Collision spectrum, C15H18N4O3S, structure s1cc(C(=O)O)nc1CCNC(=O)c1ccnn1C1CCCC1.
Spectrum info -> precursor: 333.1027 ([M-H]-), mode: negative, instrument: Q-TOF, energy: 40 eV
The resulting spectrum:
Weak:
248.0861, 110.0073 [C5H4NS-]
Medium:
134.0362 [C6H4N3O-], 178.0990 [C9H12N3O-]
Strong:
202.0991
CCS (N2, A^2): 182.5
